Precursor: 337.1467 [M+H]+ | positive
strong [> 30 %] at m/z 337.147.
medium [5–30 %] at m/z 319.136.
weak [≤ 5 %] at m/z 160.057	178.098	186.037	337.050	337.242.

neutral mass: 336.1398
candidate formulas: C10H20N6O7 (+0.2 ppm), C8H22F2N6O4S (+0.9 ppm), C16H18F2N4O2 (-1.1 ppm); 30 CHNOPSFCl formulas within 5 ppm
formula: C16H18F2N4O2
neutral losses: H2O (water) to 319.136
smiles: O=C(Nc1cc(C2CCCC2)[nH]n1)c1ccc(OCC(F)F)nc1
instrument: Orbitrap ID-X
collision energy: NCE 20
